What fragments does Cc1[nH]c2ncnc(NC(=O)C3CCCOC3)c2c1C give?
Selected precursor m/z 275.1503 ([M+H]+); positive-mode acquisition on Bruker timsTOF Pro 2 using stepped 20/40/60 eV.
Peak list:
119.061 = 68, 146.072 = 290 C8H8N3+, 163.099 = 556 C8H11N4+, 164.097 = 39, 175.099 = 93 C9H11N4+, 189.078 = 67 C9H9N4O+, 229.110 = 23 C12H13N4O+, 257.140 = 35 C14H17N4O+, 275.151 = 1000 C14H19N4O2+
